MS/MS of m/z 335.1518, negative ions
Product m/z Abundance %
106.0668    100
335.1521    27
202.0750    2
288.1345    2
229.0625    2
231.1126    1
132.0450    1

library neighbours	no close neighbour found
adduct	[M-H]-
neutral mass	336.1586
formula	C19H20N4O2
precursor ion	C19H19N4O2-
groups	amide, methoxy, benzene ring, pyridine, pyrazole
smiles	c1cc(OC)cc(-c2cc(NC(=O)Cc3ccncc3C)n(C)n2)c1
instrument	Bruker timsTOF Pro 2
collision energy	stepped 20/40/60 eV
ccs	191.3
